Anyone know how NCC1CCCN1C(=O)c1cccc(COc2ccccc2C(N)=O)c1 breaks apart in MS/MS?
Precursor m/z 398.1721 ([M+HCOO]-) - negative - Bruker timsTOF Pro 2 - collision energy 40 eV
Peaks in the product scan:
mz,intensity,formula
120.0452,320,C7H6NO-
125.0711,301,C6H9N2O-
136.0396,644,C7H6NO2-
231.1144,999,C13H15N2O2-
232.1451,538,
309.1602,465,C19H21N2O2-
334.1560,327,C20H20N3O2-
352.1649,462,C20H22N3O3-
